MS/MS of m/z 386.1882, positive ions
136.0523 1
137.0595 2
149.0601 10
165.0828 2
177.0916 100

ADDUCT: [M+H]+
CANDIDATE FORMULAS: C21H24FN3O3 (+2.0 ppm), C11H25F2N9O2S (-2.8 ppm), C21H27N3O2S (-3.8 ppm), C19H21F2N7 (-4.5 ppm), C11H25ClF5N7 (+7.6 ppm); 74 CHNOPSFCl formulas within 10 ppm
FORMULA: C21H24FN3O3
RDBE: 11
SMILES: CC(C)(C(=O)NC1CCN(c2ncccc2F)C1)c1ccc2c(c1)OCCO2
NAME: 2-(2,3-dihydro-1,4-benzodioxin-6-yl)-N-[1-(3-fluoropyridin-2-yl)pyrrolidin-3-yl]-2-methylpropanamide
INSTRUMENT: Bruker timsTOF Pro 2
COLLISION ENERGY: 40 eV
CCS: 191.6
